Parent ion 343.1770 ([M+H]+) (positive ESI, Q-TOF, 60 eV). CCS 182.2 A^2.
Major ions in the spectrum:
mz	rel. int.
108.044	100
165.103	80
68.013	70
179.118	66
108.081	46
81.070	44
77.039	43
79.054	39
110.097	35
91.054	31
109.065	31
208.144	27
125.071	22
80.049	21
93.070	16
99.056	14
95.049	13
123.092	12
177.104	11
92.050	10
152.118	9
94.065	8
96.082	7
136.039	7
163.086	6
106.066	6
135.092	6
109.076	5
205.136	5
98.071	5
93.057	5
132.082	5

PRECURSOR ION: C18H23N4O3+
FORMULA: C18H22N4O3
RDBE: 10
SMILES: o1c(CC)nnc1C12CCCC1CN(C(=O)c1conc1C1CC1)C2
